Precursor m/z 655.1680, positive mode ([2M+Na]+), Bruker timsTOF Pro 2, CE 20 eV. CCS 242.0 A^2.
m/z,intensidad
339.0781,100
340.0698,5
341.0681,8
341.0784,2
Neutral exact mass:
316.0882
So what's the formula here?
C16H16N2O3S
